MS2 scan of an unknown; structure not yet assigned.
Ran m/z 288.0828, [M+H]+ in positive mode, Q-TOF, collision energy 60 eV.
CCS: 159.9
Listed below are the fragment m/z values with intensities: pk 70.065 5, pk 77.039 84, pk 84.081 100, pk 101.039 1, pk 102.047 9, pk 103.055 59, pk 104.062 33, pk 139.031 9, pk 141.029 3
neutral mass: 287.0747
precursor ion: C13H19ClNO2S+
fragments: 103.055 C8H7+; 84.081 C5H10N+; 77.039 C6H5+
diagnostic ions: 84.081 = tetrahydropyridinium (piperidine type), 77.039 = phenyl
formula: C13H18ClNO2S
rdbe: 5
groups: sulfonamide; benzene ring; piperidine; aryl chloride
smiles: Cc1cc(S(=O)(=O)N2CCCCC2)c(C)cc1Cl
